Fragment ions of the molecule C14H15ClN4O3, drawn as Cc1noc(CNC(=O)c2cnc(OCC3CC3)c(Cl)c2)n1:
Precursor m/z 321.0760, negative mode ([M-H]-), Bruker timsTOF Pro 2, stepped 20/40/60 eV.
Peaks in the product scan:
126.9831;8,154.9767;7,180.9808;33,181.9888;100,225.0438;20,237.0438;84,280.0489;15,321.0759;19.
